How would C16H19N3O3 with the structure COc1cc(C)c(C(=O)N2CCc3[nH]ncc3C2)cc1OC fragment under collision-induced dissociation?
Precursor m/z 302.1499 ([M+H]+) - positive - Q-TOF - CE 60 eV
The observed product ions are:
78.0469 : 41 | 79.0544 : 30 | 80.0504 : 24 C5H6N+ | 107.0496 : 40 C7H7O+ | 108.0572 : 40 C5H6N3+ | 121.0287 : 100 | 136.0525 : 81 C6H6N3O+ | 151.0758 : 46 C9H11O2+
Ion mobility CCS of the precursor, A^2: 173.6
